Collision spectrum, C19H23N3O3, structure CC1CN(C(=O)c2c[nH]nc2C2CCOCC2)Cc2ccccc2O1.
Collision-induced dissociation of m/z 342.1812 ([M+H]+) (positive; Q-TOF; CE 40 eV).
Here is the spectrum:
79.0555 / 3 <C6H7+>
106.0659 / 20 <C7H8N+>
107.0501 / 4 <C7H7O+>
107.0611 / 6 <C6H7N2+>
109.0407 / 4 <C5H5N2O+>
118.0534 / 6 <C7H6N2+>
119.0613 / 4 <C7H7N2+>
121.0770 / 6 <C7H9N2+>
123.0931 / 5 <C7H11N2+>
133.0768 / 100 <C8H9N2+>
135.0559 / 11 <C7H7N2O+>
137.0716 / 6 <C7H9N2O+>
147.0816 / 4 <C10H11O+>
149.0721 / 12 <C8H9N2O+>
151.0878 / 18 <C8H11N2O+>
161.0717 / 41 <C9H9N2O+>
164.1078 / 27 <C10H14NO+>
179.0825 / 17 <C9H11N2O2+>
218.1295 / 5 <C12H16N3O+>
236.1399 / 5 <C12H18N3O2+>
Collision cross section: 175.7
